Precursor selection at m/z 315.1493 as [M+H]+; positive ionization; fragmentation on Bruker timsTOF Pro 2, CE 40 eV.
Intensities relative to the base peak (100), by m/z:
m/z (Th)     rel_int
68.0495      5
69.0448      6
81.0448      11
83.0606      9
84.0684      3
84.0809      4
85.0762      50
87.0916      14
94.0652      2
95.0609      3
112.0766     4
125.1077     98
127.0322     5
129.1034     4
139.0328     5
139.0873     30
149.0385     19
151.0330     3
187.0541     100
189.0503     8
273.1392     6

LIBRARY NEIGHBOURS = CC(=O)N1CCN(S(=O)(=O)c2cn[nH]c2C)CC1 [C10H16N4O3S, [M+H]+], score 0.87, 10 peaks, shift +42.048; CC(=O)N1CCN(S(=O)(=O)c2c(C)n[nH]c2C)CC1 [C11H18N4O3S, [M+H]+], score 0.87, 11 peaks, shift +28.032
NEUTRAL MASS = 314.1413
CANDIDATE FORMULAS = C13H22N4O3S (+2.4 ppm), C19H23O2P (-4.9 ppm), C9H22N4O8 (-5.5 ppm); 39 CHNOPSFCl formulas within 10 ppm
FORMULA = C13H22N4O3S
FRAGMENTS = 187.0541 C7H11N2O2S+, 125.1077 C7H13N2+, 85.0762 C4H9N2+
SMILES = CC(=O)N1CCN(S(=O)(=O)c2cn[nH]c2C(C)(C)C)CC1
